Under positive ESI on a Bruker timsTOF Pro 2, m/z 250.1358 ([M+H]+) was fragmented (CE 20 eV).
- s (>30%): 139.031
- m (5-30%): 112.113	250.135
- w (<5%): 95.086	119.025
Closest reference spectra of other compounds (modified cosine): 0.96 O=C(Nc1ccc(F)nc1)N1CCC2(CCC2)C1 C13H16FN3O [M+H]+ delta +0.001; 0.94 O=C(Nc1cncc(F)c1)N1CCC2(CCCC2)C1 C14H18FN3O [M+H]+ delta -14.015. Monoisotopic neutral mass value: 249.1277. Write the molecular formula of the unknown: C13H16FN3O. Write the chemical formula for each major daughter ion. 139.031 C6H4FN2O+, 112.113 C7H14N+. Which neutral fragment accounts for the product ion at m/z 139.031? C7H13N. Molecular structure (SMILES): O=C(Nc1ccc(F)nc1)N1CC(C2CCC2)C1.
